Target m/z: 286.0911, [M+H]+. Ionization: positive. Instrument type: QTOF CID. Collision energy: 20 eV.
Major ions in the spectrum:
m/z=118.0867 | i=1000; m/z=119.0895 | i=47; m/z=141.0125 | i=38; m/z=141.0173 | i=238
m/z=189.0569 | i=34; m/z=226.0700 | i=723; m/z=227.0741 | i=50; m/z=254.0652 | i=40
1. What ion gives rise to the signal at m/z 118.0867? C5H12NO2+
2. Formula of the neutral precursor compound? C13H16FNO3S
3. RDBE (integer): 6
4. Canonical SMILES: CC(C)(NC(=O)CSc1ccc(F)cc1)C(=O)OC
